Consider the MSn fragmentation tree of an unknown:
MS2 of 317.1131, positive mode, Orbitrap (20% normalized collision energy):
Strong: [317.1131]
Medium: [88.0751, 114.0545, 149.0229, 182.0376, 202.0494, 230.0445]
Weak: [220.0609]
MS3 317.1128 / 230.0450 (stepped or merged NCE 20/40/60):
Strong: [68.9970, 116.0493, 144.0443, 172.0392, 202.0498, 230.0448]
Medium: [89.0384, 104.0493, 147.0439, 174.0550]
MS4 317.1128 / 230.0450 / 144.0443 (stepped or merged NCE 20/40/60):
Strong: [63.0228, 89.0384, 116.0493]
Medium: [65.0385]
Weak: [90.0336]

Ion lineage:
C16H17N2O5+, minus C4H9NO gives C12H8NO4+, minus C3H2O3 gives C9H6NO+
adduct	[M+H]+
formula	C16H16N2O5
smiles	O=C(Cc1cc(-c2ccc3c(c2)OCO3)on1)N1CCOCC1
